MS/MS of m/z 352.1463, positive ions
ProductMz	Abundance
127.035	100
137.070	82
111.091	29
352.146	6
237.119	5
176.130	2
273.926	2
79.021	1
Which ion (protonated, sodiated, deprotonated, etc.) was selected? [M+H]+. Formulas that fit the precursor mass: C22H22ClNO (+0.1 ppm), C17H19F2N3O3 (-1.2 ppm), C9H21ClF3N7O2 (-2.0 ppm), C12H19F6N3O2 (+2.5 ppm), C14H20F3N3O4 (-4.5 ppm); 33 CHNOPSFCl formulas within 5 ppm. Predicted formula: C17H19F2N3O3. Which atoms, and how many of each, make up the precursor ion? C17H20F2N3O3+. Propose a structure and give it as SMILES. c1cc(CN(CCC(=O)O)C(=O)c2c(C)nn(C)c2C)cc(F)c1F. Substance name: 3-{N-[(3,4-difluorophenyl)methyl]-1-(1,3,5-trimethyl-1H-pyrazol-4-yl)formamido}propanoic acid. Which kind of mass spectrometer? Orbitrap ID-X. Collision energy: 30% (normalized).
